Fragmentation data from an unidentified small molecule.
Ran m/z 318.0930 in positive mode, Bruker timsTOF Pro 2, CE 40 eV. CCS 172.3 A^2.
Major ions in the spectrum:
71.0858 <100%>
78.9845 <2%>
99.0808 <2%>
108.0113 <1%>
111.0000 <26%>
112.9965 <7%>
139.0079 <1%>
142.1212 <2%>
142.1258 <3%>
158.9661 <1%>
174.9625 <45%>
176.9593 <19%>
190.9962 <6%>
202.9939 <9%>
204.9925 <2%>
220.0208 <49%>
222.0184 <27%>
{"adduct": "[M+H]+", "formula": "C14H20ClNO3S", "smiles": "CCC(CC)C(=O)NCCS(=O)(=O)c1ccc(Cl)cc1"}
